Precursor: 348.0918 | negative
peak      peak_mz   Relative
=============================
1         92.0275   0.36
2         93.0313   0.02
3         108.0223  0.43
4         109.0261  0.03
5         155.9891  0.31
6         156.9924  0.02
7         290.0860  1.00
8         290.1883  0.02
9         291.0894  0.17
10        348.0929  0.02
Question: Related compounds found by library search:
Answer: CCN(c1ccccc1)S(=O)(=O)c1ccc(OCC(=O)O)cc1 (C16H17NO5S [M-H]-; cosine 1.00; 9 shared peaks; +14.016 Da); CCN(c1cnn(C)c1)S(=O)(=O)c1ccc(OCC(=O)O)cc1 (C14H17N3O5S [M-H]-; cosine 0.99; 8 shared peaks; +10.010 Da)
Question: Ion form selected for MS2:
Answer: [M-H]-
Question: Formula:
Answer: C17H19NO5S
Question: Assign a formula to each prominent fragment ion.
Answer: 290.0860 C15H16NO3S-, 92.0275 C6H4O-
Question: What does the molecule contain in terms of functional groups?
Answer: carboxylic acid, aniline nitrogen, sulfonamide, benzene ring
Question: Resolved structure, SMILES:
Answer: Cc1cc(C)cc(N(C)S(=O)(=O)c2ccc(OCC(=O)O)cc2)c1
Question: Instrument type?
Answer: Bruker timsTOF Pro 2
Question: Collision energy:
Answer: stepped 20/40/60 eV
Question: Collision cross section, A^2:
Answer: 179.8
